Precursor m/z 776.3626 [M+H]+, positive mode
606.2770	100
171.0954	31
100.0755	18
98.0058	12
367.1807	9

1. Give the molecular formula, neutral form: C40H53N7O5S2
2. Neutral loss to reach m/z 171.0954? C32H39N5O5S
3. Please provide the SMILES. CC(C)c1nc(CN(C)C(=O)NC(CCN2CCOCC2)C(=O)NC(CCC(Cc2ccccc2)NC(=O)OCc2cncs2)Cc2ccccc2)cs1
4. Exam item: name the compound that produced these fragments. Cobicistat
5. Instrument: Orbitrap ID-X
6. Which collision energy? 20% (normalized)
